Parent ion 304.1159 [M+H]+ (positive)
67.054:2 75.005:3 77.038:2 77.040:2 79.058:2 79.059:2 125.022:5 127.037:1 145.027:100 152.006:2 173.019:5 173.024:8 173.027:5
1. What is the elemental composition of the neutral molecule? C14H16F3NO3
2. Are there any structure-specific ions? 77.038 = phenyl
3. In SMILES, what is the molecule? O=C(NCC1(O)CCOCC1)c1ccc(C(F)(F)F)cc1
4. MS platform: Bruker timsTOF Pro 2
5. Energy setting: 60 eV
6. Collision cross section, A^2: 168.6
